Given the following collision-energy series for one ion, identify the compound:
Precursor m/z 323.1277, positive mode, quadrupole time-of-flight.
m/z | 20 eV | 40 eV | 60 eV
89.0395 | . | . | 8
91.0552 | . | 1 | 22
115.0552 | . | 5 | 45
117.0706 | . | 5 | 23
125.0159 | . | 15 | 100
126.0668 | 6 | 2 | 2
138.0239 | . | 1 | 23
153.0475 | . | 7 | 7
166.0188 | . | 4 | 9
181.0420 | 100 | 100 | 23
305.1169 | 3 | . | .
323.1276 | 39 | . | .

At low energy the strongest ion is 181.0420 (C10H10ClO+), but at high energy 125.0159 (C7H6Cl+) outgrows it.
Which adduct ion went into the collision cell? [M+H]+
Fragment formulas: 181.0420 C10H10ClO+, 138.0239 C8H7Cl+, 125.0159 C7H6Cl+, 117.0706 C9H9+, 115.0552 C9H7+, 91.0552 C7H7+
Predicted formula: C15H19ClN4O2
Compound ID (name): 3-chloro-N-[3-(5-oxo-2,5-dihydro-1H-1,2,4-triazol-3-yl)propyl]-4-(propan-2-yl)benzamide
Suggested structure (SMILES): c1cc(C(C)C)c(Cl)cc1C(=O)NCCCc1nc(=O)[nH][nH]1
